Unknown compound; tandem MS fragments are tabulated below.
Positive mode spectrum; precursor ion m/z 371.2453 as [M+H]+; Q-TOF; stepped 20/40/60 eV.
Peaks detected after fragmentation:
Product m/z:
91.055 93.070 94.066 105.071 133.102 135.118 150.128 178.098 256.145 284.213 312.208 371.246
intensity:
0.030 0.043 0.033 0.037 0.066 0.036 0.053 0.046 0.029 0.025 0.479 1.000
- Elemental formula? C21H30N4O2
- What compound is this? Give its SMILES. CC(=O)NC12CC3CC(C1)CC(C(=O)Nc1cnc(C(C)(C)C)nc1)(C3)C2
